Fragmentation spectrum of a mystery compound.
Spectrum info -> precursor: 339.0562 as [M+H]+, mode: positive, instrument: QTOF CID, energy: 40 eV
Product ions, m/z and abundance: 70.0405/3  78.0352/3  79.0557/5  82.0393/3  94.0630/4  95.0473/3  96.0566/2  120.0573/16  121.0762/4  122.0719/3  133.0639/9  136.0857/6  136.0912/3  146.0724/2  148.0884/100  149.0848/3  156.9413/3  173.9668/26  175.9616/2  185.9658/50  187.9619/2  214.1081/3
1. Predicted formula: C12H15BrN6O
2. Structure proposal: c1ncnc(NCC2CC(c3nnc[nH]3)CC2O)c1Br
